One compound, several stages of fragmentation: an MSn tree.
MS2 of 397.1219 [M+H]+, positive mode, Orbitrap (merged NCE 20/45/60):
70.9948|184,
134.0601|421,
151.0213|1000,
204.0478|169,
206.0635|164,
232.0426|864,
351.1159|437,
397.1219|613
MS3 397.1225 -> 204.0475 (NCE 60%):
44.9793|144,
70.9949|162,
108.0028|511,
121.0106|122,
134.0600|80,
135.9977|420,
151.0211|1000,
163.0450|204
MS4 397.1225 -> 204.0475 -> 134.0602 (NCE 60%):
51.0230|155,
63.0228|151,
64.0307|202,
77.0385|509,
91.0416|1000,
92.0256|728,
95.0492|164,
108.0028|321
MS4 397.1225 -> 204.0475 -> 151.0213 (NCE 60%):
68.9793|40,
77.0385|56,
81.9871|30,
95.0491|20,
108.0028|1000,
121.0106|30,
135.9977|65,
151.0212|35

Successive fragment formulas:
C21H21N2O4S+ -(C10H11NO3)-> C11H10NOS+ -(C3H2S)-> C8H8NO+
C21H21N2O4S+ -(C10H11NO3)-> C11H10NOS+ -(C3H3N)-> C8H7OS+
Formula: C21H20N2O4S
Name: EiM08-12838
Smiles: COc1cccc(-c2nc(C)c(C(=O)NC(Cc3ccccc3)C(=O)O)s2)c1
